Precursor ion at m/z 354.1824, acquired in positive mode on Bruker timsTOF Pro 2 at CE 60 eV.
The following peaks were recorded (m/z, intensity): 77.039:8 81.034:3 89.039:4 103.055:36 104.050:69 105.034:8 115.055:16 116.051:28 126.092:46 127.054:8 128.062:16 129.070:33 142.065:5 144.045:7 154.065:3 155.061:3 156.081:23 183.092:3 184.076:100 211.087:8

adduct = [M+H]+
formula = C20H23N3O3
smiles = CN1CCN(C(=O)c2nc(-c3ccccc3)oc2C2CC2)C(C)(C)C1=O
